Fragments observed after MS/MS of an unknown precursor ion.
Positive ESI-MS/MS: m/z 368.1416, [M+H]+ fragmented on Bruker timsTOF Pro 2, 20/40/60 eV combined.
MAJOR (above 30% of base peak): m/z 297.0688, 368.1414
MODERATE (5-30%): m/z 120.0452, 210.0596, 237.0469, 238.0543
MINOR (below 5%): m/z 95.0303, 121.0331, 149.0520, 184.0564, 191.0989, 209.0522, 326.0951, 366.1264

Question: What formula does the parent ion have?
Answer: C20H19FN3O3+
Question: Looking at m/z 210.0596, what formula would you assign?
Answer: C13H7FN2+
Question: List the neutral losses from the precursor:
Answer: C4H9N (pyrrolidine) to 297.0688
Question: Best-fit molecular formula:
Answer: C20H18FN3O3
Question: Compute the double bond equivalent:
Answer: 13
Question: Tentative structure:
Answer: COC(=O)c1ccc2c(=O)n(-c3ccc(F)cc3)c(N3CCCC3)nc2c1
Question: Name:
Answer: methyl 3-(4-fluorophenyl)-4-oxo-2-(pyrrolidin-1-yl)-3,4-dihydroquinazoline-7-carboxylate
